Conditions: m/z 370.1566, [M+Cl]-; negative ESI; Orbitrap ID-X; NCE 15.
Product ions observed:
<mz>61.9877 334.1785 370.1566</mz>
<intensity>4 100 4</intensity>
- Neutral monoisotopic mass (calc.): 335.1858
- What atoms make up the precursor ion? C18H21ClN7-
- Assign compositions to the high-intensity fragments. 334.1785 C18H20N7-
- Annotation, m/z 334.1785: C18H20N7-
- Characteristic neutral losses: ClH (hydrogen chloride) to 334.1785
- Suggest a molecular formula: C18H21N7
- What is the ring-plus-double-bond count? 12
- Which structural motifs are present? piperazine, pyrimidine
- Propose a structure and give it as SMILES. c1nc(C2CCC2)cc(N2CCN(c3ncnc4cc[nH]c34)CC2)n1
